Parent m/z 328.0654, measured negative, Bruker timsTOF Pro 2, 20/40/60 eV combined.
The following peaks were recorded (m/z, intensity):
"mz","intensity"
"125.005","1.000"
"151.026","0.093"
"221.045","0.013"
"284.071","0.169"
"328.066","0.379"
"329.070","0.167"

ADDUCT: [M-H]-
FORMULA: C17H15NO4S
GROUPS: carboxylic acid, amide, thioether, benzene ring
SMILES: O=C(O)c1ccc(CNC(=O)C2CSc3ccccc3O2)cc1
